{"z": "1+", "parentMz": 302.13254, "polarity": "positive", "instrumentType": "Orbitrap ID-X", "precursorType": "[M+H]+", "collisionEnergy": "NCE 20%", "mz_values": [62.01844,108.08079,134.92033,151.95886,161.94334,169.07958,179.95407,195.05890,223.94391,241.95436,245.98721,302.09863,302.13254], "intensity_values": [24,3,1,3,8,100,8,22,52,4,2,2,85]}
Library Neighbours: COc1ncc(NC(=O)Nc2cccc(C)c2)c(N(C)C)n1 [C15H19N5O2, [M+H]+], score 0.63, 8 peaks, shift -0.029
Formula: C16H19N3OS
Fragments: 195.05890 C9H11N2OS+, 169.07958 C8H13N2S+, 108.08079 C7H10N+
Smiles: C1c2sc(NC(=O)Nc3ccc(C)cc3)nc2CCC1C
